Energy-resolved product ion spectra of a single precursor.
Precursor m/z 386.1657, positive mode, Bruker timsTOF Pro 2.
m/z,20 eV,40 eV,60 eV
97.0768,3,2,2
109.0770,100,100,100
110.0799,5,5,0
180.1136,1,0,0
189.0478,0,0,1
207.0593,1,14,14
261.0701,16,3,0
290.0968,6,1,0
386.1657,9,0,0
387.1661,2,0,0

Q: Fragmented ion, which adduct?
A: [M+H]+
Q: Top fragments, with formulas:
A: 261.0701 C13H13N2O2S+; 207.0593 C10H11N2OS+; 109.0770 C6H9N2+
Q: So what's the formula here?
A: C19H23N5O2S
Q: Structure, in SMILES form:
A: C1CCc2sc3ncn(CCC(=O)NCc4cnn(C)c4C)c(=O)c3c2C1
